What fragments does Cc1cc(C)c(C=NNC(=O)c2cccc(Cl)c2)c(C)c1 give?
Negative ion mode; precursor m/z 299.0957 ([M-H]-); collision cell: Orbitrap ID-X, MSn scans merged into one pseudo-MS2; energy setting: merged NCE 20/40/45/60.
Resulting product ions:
big peaks, 30-100% at m/z 299.096 [C17H16ClN2O-].
mid-size peaks, 5-30% at m/z 41.998 [CNO-]	135.995 [C7H3ClN-]	144.058	159.081.
small peaks, 0-5% at m/z 154.006 [C7H5ClNO-]	253.079.
